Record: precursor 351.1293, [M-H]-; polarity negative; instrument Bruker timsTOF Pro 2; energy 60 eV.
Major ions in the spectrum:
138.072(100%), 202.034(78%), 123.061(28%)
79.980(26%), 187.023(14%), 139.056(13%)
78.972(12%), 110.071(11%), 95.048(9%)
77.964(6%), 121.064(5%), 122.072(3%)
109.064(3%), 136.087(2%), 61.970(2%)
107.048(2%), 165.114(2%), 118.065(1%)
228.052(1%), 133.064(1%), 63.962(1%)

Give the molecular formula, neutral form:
C16H21FN4O2S
Substructures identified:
sulfonamide; benzene ring; aryl fluoride
Any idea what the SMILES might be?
CCc1nc2n(n1)CC(NS(=O)(=O)c1cc(C)c(F)c(C)c1)CC2
